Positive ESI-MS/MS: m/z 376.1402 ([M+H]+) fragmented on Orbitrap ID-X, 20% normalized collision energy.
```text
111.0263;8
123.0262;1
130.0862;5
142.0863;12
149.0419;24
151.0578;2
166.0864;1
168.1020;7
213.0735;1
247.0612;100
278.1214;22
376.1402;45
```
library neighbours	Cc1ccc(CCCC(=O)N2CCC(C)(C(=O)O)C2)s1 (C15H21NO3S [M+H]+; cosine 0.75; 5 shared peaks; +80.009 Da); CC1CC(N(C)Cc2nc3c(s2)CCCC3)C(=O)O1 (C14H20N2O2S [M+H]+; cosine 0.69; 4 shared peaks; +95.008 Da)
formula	C20H25NO2S2
fragments	278.1214 C15H20NO2S+; 247.0612 C14H15S2+; 149.0419 C9H9S+; 142.0863 C7H12NO2+; 130.0862 C6H12NO2+
smiles	c1csc(C(=CCCN2CCCC(C(=O)O)C2)c2sccc2C)c1C
name	tiagabine
